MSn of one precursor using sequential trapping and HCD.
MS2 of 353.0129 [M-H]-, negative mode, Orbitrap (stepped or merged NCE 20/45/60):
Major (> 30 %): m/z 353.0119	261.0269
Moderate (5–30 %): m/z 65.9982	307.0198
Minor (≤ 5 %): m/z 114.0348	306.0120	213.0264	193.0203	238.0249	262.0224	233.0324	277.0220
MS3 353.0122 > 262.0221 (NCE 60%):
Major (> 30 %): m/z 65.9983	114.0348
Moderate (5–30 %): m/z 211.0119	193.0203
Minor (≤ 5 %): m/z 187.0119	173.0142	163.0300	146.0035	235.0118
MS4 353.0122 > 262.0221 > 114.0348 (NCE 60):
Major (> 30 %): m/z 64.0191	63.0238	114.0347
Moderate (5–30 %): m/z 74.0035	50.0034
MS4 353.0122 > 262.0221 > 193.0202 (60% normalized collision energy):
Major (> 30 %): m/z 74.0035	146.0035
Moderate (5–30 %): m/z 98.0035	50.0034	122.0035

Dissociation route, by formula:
C13H4F3N4O5- -(CHNO4)-> C12H3F3N3O-
Which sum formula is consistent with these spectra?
C13H5F3N4O5
Connectivity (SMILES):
N#Cc1c(C(F)(F)F)c([N+](=O)[O-])c(-c2cccc([N+](=O)[O-])c2)[nH]c1=O
Name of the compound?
SynuClean-D
